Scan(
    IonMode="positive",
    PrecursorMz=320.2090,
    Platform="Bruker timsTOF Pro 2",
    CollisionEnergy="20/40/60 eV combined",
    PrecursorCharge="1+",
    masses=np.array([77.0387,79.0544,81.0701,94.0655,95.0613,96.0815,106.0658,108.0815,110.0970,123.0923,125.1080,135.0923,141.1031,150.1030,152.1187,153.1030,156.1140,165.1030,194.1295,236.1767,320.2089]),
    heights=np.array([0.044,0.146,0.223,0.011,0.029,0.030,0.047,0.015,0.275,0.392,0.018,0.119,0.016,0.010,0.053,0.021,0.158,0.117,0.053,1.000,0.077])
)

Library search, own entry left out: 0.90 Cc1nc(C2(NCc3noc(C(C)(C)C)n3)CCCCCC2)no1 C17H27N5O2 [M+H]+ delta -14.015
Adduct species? [M+H]+
Composition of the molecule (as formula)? C16H25N5O2
Substructure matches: secondary amine
Structure, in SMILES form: Cc1nc(C2(NCc3noc(C(C)(C)C)n3)CCCCC2)no1
